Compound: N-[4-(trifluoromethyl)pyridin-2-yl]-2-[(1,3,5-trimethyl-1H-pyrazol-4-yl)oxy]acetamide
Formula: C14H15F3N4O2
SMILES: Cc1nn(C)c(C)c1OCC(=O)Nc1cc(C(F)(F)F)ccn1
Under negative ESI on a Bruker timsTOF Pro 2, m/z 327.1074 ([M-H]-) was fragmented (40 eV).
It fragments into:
# S, over 30%
201.0284
# M, 5 to 30%
182.0284,181.0221,161.0331,125.0712,110.0480
# W, up to 5%
153.0269
